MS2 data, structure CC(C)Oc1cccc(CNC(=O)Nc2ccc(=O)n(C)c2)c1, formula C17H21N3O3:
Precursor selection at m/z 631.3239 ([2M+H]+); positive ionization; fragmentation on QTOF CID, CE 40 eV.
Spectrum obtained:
strong (>30%): 316.166 [C17H22N3O3+]
medium (5-30%): 274.120 [C14H16N3O3+]
weak (<5%): 149.094 151.053
